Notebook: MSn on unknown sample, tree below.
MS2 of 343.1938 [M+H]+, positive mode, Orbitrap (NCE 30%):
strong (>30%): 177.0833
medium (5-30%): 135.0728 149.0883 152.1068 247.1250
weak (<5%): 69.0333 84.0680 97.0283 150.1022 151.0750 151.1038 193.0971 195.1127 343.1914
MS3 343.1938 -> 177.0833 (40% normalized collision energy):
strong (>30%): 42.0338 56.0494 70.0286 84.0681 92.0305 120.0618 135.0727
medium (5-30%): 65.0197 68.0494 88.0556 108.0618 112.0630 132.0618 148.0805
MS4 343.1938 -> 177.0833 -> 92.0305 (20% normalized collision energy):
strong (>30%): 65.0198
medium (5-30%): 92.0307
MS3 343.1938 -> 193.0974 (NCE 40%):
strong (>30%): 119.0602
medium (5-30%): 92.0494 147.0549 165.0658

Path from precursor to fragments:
C16H25F2N4O2+ -(C9H14N2O)-> C7H11F2N2O+ -(C4H7NO)-> C3H4F2N+
C16H25F2N4O2+ -(C6H12F2N2)-> C10H13N2O2+
Q: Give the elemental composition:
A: C16H24F2N4O2
Q: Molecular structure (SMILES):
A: CCn1nccc1C1OCCC1C(=O)N1CCN(CC(F)F)CC1
